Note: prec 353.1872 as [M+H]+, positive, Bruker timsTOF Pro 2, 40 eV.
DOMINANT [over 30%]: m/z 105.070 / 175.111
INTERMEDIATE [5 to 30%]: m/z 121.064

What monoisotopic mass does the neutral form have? 352.1787
Which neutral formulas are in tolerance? C12H29N6O2PS (-3.1 ppm), C21H24N2O3 (+3.5 ppm), C17H30ClFO4 (-4.9 ppm); 46 CHNOPSFCl formulas within 10 ppm
Which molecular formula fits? C21H24N2O3
Fragment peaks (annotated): 175.111 C12H15O+, 121.064 C8H9O+, 105.070 C8H9+
Translate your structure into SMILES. COc1ccc(C2(NC(=O)c3ccc(NC(C)=O)cc3)CCCC2)cc1
